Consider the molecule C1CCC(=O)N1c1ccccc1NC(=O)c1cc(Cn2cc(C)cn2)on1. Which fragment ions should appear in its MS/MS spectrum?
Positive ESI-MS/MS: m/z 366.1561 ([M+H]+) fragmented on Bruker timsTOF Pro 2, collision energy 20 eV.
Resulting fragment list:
135.0555 (86, C7H7N2O+), 147.0555 (92, C8H7N2O+), 159.0919 (271, C10H11N2+), 164.0821 (206, C8H10N3O+), 175.0870 (371, C10H11N2O+), 203.0820 (999, C11H11N2O2+), 256.1084 (47, C14H14N3O2+), 280.1196 (34, C15H14N5O+), 284.1035 (62, C15H14N3O3+), 348.1461 (141, C19H18N5O2+), 366.1564 (669, C19H20N5O3+)
Collision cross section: 181.2
